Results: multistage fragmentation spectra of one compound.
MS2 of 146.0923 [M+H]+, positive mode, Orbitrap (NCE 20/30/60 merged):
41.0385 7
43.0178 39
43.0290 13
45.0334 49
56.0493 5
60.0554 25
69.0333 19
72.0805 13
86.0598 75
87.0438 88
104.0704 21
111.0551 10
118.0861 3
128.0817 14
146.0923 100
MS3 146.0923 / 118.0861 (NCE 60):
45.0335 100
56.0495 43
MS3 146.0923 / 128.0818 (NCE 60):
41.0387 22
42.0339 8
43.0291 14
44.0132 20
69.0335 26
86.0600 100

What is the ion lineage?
C5H12N3O2+, minus N2 gives C5H12NO2+
C5H12N3O2+, minus H2O gives C5H10N3O+
What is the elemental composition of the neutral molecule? C5H11N3O2. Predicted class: Carboxylic acids and derivatives / Amino acids, peptides, and analogues. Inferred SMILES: NC(N)=NCCCC(=O)O. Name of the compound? 4-Guanidinobutyric acid. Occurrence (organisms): Arctium lappa.
